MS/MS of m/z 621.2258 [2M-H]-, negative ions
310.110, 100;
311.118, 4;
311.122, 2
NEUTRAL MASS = 311.1169
FORMULA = C15H18FNO5
FRAGMENTS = 310.110 C15H17FNO5-
INSTRUMENT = Bruker timsTOF Pro 2
COLLISION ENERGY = 20 eV
CCS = 235.7
